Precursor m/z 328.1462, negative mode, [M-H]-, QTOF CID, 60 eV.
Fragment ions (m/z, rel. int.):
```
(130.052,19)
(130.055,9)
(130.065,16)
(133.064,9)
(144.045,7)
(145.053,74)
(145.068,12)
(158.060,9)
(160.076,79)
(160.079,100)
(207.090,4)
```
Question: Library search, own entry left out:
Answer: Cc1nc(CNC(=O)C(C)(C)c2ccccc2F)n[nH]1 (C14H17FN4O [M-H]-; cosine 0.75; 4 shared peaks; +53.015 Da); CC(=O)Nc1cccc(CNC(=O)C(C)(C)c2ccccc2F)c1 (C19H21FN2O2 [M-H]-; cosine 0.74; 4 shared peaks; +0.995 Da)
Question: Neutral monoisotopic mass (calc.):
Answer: 329.1540
Question: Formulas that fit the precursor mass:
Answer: C8H18F3N9O2 (-0.2 ppm), C18H20FN3O2 (-1.5 ppm), C11H20FN9S (-3.5 ppm), C15H21F2N3O3 (-4.9 ppm), C14H24N3O4P (+9.2 ppm); 41 CHNOPSFCl formulas within 10 ppm
Question: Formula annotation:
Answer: C18H20FN3O2
Question: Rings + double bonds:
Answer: 10
Question: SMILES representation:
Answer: CC(C)(C(=O)NCc1cccc(NC(N)=O)c1)c1ccccc1F
Question: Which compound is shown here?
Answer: N-{[3-(carbamoylamino)phenyl]methyl}-2-(2-fluorophenyl)-2-methylpropanamide
